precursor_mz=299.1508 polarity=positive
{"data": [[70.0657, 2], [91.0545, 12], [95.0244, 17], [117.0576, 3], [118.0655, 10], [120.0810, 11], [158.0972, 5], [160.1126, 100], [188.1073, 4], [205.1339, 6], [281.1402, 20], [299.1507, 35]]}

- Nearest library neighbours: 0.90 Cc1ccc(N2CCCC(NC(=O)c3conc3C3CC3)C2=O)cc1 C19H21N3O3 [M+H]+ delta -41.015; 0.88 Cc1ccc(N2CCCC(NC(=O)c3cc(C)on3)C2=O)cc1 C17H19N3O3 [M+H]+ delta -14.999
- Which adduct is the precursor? [M+H]+
- Candidate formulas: C13H27FO2S2 (-0.4 ppm), C16H18N4O2 (+1.8 ppm), C12H26O6S (-5.0 ppm), C11H18F4N4O (+6.2 ppm), C9H23N4O5P (+9.8 ppm); 28 CHNOPSFCl formulas within 10 ppm
- Neutral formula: C16H18N4O2
- Precursor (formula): C16H19N4O2+
- What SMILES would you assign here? C1CC(NC(=O)c2cc[nH]n2)C(=O)N(c2ccc(C)cc2)C1
- Which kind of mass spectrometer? Bruker timsTOF Pro 2
- Energy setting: 20/40/60 eV combined
- CCS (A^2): 171.4
